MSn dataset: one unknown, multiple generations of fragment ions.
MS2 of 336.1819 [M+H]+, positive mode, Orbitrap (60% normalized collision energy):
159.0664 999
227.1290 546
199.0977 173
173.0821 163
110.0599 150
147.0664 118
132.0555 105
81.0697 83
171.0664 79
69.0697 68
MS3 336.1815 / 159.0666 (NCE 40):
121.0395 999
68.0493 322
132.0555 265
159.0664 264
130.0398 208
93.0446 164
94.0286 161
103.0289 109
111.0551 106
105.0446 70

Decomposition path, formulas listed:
C19H22N5O+, minus C11H15NO gives C8H7N4+
- Chemical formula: C19H21N5O
- Identify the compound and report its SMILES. Cc1cc(OCC2CCN(c3ncnc4ncccc34)CC2)ccn1
